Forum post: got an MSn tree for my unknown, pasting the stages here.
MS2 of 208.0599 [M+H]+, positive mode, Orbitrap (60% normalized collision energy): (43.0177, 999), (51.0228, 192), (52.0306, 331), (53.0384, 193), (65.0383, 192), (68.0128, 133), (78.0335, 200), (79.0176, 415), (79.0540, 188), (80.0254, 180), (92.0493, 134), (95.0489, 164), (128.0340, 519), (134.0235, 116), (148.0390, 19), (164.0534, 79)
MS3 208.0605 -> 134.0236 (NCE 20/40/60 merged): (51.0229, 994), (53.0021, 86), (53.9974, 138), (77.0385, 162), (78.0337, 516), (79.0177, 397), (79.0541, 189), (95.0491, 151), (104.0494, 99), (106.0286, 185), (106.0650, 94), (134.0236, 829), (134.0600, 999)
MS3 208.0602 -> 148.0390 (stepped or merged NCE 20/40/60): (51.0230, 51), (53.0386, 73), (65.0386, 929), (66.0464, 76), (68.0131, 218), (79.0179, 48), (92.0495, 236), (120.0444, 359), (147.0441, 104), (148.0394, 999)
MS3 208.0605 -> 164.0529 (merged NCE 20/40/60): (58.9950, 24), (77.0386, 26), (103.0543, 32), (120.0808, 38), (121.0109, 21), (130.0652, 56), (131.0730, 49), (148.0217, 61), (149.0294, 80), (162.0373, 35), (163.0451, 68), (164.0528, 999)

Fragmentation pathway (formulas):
C10H10NO4+ -(C3H6O2)-> C7H4NO2+
C10H10NO4+ -(C2H4O2)-> C8H6NO2+
Formula: C10H9NO4
Smiles: Cc1cc(-c2oc(C)cc2C(=O)O)no1
Name: 5-Methyl-2-(5-methyl-1,2-oxazol-3-yl)furan-3-carboxylic acid
